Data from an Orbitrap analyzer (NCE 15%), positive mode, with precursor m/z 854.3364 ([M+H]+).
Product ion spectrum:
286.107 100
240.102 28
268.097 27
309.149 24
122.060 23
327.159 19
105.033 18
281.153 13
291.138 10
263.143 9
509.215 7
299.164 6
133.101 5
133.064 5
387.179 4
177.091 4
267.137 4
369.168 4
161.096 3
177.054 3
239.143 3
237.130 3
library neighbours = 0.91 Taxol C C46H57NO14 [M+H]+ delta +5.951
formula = C47H51NO14
class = Prenol lipids / Diterpenoids
smiles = CC(=O)OC1C(=O)C2(C)C(O)CC3OCC3(OC(C)=O)C2C(OC(=O)c2ccccc2)C2(O)CC(OC(=O)C(O)C(NC(=O)c3ccccc3)c3ccccc3)C(C)=C1C2(C)C
main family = Taxaceae
